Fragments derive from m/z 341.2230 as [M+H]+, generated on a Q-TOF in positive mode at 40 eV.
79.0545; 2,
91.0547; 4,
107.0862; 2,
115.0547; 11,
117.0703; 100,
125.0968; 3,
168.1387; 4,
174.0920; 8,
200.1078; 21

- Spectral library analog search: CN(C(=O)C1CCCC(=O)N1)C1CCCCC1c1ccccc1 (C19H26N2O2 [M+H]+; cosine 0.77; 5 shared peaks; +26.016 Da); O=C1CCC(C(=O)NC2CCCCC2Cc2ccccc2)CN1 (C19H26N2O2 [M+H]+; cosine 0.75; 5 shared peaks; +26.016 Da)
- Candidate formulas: C21H28N2O2 (+1.9 ppm), C20H33ClO2 (-3.5 ppm), C16H34FO4P (-6.3 ppm), C14H33FN4S2 (+7.8 ppm), C14H33N2O5P (+8.9 ppm); 30 CHNOPSFCl formulas within 10 ppm
- Top-ranked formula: C21H28N2O2
- What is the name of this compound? N-[1-(4-ethyl-5-phenyl-1,3-oxazol-2-yl)ethyl]-octahydro-1-benzofuran-4-amine
- Assigned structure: CCc1nc(C(C)NC2CCCC3OCCC23)oc1-c1ccccc1
